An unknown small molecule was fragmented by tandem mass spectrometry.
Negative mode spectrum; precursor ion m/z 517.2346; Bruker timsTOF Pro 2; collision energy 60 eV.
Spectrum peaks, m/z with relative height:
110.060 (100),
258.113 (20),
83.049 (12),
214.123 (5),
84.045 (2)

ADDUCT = [2M-H]-
FORMULA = C15H17NO3
SMILES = O=C(O)C1CC1C(=O)NC1CC(c2ccccc2)C1
